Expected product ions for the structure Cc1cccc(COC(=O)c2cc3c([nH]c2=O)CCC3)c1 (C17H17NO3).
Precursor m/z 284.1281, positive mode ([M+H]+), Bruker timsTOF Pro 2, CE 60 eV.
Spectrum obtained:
major, > 30 %: 77.0386 79.0544 105.0702
moderate, 5–30 %: 103.0545
